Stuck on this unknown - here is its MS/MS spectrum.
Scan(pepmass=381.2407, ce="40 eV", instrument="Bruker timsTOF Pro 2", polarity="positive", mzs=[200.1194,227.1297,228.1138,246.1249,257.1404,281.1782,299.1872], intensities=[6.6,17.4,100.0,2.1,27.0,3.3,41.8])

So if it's [M+H]+, the molecule itself is 381.2407 - 1.0073 = 380.2334 Da.
38 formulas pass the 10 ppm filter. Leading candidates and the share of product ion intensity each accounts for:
C18H37FN2OS2 +0.8 ppm, 96%
C21H28N6O +2.5 ppm, 100%
C17H36N2O5S -2.8 ppm, 96%
Given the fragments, C21H28N6O is the most plausible formula (+2.5 ppm; RDBE 11).
Consistent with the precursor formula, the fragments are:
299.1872 C17H23N4O+, loss of C4H6N2
257.1404 C14H17N4O+, loss of C7H12N2
228.1138 C13H14N3O+, loss of C8H15N3
227.1297 C13H15N4+, loss of C8H14N2O
200.1194 C12H14N3+, loss of C9H15N3O
Substructures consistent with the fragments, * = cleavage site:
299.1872 *CC(C)CNC(=O)c1cc(C)nc2c1nc1n2CCCCC1
257.1404 *CNC(=O)c1cc(C)nc2c1nc1n2CCCCC1
228.1138 *C(=O)c1cc(C)nc2c1nc1n2CCCCC1
200.1194 *c1cc(C)nc2c1nc1n2CCCCC1
Spectrum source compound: Cc1cc(C(=O)NCC(C)Cn2ccnc2C)c2nc3n(c2n1)CCCCC3, C21H28N6O.
